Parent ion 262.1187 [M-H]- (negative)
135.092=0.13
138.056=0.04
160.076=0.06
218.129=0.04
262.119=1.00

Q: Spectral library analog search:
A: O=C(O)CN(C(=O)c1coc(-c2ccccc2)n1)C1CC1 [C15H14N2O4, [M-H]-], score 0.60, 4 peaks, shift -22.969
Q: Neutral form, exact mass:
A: 263.1270
Q: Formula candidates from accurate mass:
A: C7H18N7O2P (+0.1 ppm), C8H18ClN7O (-0.6 ppm), C11H19F2N3S (-3.0 ppm), C13H17N3O3 (-3.9 ppm); 6 CHNOPSFCl formulas within 5 ppm
Q: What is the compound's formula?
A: C13H17N3O3
Q: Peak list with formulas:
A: 218.129 C12H16N3O-, 138.056 C7H8NO2-, 135.092 C8H11N2-
Q: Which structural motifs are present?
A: carboxylic acid, lactam, pyrazole
Q: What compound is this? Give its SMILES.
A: Cc1c(C2C(C(=O)O)CC(=O)N2C2CC2)cnn1C
Q: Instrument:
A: Orbitrap ID-X, MSn scans merged into one pseudo-MS2
Q: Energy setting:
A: stepped or merged NCE 20/30/40/60
